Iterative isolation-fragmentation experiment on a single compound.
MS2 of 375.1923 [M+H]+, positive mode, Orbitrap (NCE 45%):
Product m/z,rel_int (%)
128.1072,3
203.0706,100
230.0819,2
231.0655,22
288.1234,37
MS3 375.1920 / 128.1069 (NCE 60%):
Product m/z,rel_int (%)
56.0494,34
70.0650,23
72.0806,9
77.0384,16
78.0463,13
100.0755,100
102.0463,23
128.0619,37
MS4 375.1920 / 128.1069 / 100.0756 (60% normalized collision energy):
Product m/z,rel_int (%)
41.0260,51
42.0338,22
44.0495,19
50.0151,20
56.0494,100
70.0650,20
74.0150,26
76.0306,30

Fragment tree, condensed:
C20H27N2O5+, minus C13H13NO4 gives C7H14NO+, minus C2H4 gives C5H10NO+
1. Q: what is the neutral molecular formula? C20H26N2O5
2. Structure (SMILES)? Cc1c(CC(=O)NCCCN2CCOCC2)c(=O)oc2c(C)c(O)ccc12
